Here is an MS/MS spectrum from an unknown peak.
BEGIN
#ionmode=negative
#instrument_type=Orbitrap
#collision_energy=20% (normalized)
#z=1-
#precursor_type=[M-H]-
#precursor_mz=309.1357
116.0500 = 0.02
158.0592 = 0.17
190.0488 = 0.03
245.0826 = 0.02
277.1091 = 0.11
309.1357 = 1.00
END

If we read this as [M-H]-, the neutral should be 309.1357 + 1.0073 = 310.1430 Da.
Entry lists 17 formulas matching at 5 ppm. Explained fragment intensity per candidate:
C17H18N4O2 0.0 ppm, 94%
C9H22N6O4S +2.1 ppm, 94%
C14H19FN4O3 -3.7 ppm, 94%
C12H18F4N4O +4.2 ppm, 94%
Parsimony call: C17H18N4O2 (0.0 ppm, RDBE 11) beats C9H22N6O4S, which covers the fragments equally but needs more heteroatom kinds.
What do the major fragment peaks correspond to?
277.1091 C16H13N4O-, loss of methanol (CH4O)
158.0592 C8H6N4-, loss of C9H11O2
Bond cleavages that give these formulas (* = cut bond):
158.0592 *CNc1ncnc2cnccc12
What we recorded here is N-[2-Methoxy-2-(2-methoxyphenyl)ethyl]pyrido[3,4-d]pyrimidin-4-amine, with formula C17H18N4O2 and SMILES COc1ccccc1C(CNc1ncnc2cnccc12)OC.
